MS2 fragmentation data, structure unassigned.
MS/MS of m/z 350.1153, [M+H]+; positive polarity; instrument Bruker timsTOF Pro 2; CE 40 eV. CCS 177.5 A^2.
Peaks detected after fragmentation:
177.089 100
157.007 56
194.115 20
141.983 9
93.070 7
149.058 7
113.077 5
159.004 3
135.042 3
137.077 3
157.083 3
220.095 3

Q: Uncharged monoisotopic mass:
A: 349.1072
Q: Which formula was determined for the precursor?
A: C14H19F3N3O2S+
Q: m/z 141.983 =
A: C4H2N2O2S+
Q: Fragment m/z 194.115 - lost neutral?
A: C5H4N2O2S
Q: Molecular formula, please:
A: C14H18F3N3O2S
Q: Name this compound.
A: N-(5-methoxy-1,3-thiazol-2-yl)-3-(2,2,2-trifluoroethyl)-8-azabicyclo[3.2.1]octane-8-carboxamide
Q: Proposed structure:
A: COc1cnc(NC(=O)N2C3CCC2CC(CC(F)(F)F)C3)s1
